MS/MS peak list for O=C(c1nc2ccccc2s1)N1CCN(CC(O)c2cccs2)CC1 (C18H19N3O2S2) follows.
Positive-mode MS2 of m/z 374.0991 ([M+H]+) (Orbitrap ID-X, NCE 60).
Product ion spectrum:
180.011 1.00; 231.059 0.40 C12H11N2OS+; 178.032 0.38 C9H8NOS+; 205.043 0.20 C10H9N2OS+; 161.017 0.15 C8H5N2S+; 152.016 0.14 C7H6NOS+; 201.048 0.12 C11H9N2S+; 136.021 0.12 C7H6NS+; 97.076 0.10 C5H9N2+; 134.006 0.09 C7H4NS+; 162.037 0.07 C9H8NS+; 135.026 0.06 C8H7S+; 152.053 0.05 C8H10NS+; 179.064 0.05 C9H11N2S+; 97.010 0.05 C5H5S+; 162.001 0.04 C8H4NOS+.
